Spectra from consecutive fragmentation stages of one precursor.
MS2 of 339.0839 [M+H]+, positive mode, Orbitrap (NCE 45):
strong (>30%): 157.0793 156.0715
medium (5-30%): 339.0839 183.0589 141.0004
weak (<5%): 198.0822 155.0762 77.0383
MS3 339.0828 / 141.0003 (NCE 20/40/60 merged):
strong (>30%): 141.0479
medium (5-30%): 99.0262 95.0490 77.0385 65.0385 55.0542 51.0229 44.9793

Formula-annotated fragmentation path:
C15H19N2O3S2+, minus C9H14N2OS gives C6H5O2S+
1. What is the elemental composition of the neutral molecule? C15H18N2O3S2
2. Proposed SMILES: CC(C)(C)c1csc(NC(=O)CS(=O)(=O)c2ccccc2)n1
